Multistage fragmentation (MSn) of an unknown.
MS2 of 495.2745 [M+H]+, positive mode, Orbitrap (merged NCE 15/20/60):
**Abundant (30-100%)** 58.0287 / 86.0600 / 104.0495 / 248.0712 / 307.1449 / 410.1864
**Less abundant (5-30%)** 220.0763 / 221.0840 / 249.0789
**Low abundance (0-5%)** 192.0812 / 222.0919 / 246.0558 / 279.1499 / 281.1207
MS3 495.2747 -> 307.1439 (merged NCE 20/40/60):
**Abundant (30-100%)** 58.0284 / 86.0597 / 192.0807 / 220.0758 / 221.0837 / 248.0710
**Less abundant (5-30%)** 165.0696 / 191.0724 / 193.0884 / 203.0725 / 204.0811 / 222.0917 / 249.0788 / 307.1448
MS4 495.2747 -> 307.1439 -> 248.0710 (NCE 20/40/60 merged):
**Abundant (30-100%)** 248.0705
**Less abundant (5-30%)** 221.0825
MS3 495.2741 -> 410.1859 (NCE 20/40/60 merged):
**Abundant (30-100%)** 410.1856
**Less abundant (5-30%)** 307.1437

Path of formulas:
C31H35N4O2+ -(C5H11N)-> C26H24N3O2+
1. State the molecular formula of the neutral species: C31H34N4O2
2. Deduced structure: CCN(C)C(=O)c1ccc2c(C(=Nc3ccc(CN4CCCCC4)cc3)c3ccccc3)c(O)[nH]c2c1
